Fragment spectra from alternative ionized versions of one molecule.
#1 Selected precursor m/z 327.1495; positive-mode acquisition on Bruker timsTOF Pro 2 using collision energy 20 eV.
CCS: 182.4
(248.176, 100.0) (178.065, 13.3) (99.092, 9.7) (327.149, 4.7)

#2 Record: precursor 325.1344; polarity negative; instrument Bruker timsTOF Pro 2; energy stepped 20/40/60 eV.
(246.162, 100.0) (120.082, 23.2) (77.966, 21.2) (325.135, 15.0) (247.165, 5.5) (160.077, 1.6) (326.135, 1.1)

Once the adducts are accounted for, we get 326.1422 from 327.1495 as [M+H]+; 326.1417 from 325.1344 as [M-H]-.
formula	C14H22N4O3S
fragments	from the [M+H]+ precursor, 248.176 C14H22N3O+; 99.092 C5H11N2+
name	N-(3,5-dimethylphenyl)-2-(4-sulfamoylpiperazin-1-yl)acetamide
smiles	Cc1cc(C)cc(NC(=O)CN2CCN(S(N)(=O)=O)CC2)c1
